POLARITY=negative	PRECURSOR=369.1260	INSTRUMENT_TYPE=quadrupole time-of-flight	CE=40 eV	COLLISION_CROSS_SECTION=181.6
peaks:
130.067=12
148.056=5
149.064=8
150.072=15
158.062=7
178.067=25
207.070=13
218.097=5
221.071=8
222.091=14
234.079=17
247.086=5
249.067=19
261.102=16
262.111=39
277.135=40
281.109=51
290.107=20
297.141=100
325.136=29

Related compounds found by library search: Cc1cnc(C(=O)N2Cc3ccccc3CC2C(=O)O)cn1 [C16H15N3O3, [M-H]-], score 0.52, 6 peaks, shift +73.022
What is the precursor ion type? [M-H]-
What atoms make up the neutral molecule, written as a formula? C20H19FN2O4
Losses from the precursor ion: CO2 (carbon dioxide) to 325.136
Translate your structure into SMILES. C1CCC(=O)N1c1ccc(F)c(C(=O)N(C)Cc2ccc(C(=O)O)cc2)c1
